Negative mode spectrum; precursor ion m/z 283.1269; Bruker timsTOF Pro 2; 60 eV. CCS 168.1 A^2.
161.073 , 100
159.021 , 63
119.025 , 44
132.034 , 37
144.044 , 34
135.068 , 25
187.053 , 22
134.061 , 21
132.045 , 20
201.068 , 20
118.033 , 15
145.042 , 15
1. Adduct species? [M-H]-
2. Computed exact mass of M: 284.1336
3. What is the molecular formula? C14H18F2N2O2
4. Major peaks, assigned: 201.068 C11H9N2O2-; 144.044 C9H6NO-; 135.068 C8H9NO-; 134.061 C8H8NO-; 132.045 C8H6NO-
5. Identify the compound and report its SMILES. CC(C)c1cc(C(=O)N(CC(F)F)C2CC2)cc(O)n1
